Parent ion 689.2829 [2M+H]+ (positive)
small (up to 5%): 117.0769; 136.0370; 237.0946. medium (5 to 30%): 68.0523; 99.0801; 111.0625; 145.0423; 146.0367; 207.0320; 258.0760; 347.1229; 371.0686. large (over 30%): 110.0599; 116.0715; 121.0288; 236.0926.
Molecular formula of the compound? C18H20N2O5
Parent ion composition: C36H41N4O10+
Interpreted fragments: 236.0926 C12H14NO4+, 121.0288 C7H5O2+, 116.0715 C5H10NO2+
Annotated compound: 1-{2-[(3,5-dimethyl-1,2-oxazol-4-yl)methoxy]benzoyl}pyrrolidine-3-carboxylic acid
Proposed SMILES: O=C(O)C1CCN(C(=O)c2ccccc2OCc2c(C)noc2C)C1
MS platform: Bruker timsTOF Pro 2
CE: 60 eV
Collision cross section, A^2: 245.6
